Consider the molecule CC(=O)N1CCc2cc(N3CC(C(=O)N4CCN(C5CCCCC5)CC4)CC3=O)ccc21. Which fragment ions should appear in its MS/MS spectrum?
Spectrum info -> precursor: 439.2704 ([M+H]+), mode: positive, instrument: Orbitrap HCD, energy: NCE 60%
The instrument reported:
Minor, ≤ 5 %: 83.0853 [C6H11+] / 223.1808 [C13H23N2O+] / 141.1021 [C7H13N2O+] / 120.0806 [C8H10N+] / 85.0758 [C4H9N2+] / 126.0548 [C6H8NO2+]
Intermediate, 5–30 %: 55.0541 [C4H7+] / 147.0916 [C9H11N2+] / 169.0972 [C8H13N2O2+] / 251.1757 [C14H23N2O2+]
Dominant, > 30 %: 189.1023 [C11H13N2O+]
